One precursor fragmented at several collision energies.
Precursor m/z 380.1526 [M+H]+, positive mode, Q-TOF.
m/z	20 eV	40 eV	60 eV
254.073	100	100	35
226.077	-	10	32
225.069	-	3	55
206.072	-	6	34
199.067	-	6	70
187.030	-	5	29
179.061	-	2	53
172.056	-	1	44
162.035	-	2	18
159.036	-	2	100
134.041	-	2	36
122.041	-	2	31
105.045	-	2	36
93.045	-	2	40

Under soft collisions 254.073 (C14H9FN3O+) leads; under hard collisions 159.036 (C9H4FN2+) leads.
Give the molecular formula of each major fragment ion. 254.073 C14H9FN3O+; 226.077 C13H9FN3+; 206.072 C13H8N3+; 187.030 C10H4FN2O+; 159.036 C9H4FN2+; 105.045 C6H5N2+; 93.045 C5H5N2+
Formula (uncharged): C20H18FN5O2
Proposed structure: Cc1cc(CN(C)C(=O)c2cnn(-c3ccccc3F)c2-n2cccc2)no1
What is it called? 1-(2-fluorophenyl)-N-methyl-N-[(5-methyl-1,2-oxazol-3-yl)methyl]-5-(1H-pyrrol-1-yl)-1H-pyrazole-4-carboxamide
